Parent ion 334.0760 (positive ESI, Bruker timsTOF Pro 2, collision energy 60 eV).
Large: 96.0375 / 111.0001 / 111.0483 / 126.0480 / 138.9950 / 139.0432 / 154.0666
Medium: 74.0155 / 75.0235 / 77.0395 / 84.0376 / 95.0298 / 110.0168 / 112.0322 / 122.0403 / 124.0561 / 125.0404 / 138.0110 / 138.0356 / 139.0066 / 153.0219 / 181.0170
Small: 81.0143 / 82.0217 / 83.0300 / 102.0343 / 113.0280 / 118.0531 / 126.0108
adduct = [M+H]+
neutral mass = 333.0680
formula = C16H13ClFN3O2
smiles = COc1cc(F)cc(NCc2nnc(-c3ccc(Cl)cc3)o2)c1
name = N-{[5-(4-chlorophenyl)-1,3,4-oxadiazol-2-yl]methyl}-3-fluoro-5-methoxyaniline
